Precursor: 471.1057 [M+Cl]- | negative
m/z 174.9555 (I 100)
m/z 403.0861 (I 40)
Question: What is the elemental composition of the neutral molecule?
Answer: C21H29BrN2O3
Question: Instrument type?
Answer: Orbitrap ID-X
Question: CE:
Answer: 20% (normalized)
